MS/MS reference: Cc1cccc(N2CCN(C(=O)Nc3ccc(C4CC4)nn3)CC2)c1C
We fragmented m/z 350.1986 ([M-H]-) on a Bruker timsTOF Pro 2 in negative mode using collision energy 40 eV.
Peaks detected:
    (160.0517,100.0)
    (134.0718,91.5)
    (189.1390,56.6)
    (104.0509,8.7)
    (130.0655,8.0)
Ion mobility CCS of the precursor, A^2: 202.8
